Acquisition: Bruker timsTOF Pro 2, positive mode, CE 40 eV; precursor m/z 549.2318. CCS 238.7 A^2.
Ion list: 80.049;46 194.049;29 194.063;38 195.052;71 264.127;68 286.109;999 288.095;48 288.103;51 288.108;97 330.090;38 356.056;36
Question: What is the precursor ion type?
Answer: [2M+Na]+
Question: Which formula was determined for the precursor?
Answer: C24H34N10NaS2+
Question: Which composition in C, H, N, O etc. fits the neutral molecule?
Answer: C12H17N5S
Question: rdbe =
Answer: 7
Question: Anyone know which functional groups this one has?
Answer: thioether
Question: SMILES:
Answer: CCC(CC)Sc1nnc(-c2cnccn2)n1C
Question: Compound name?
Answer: 2-[4-methyl-5-(pentan-3-ylsulfanyl)-4H-1,2,4-triazol-3-yl]pyrazine
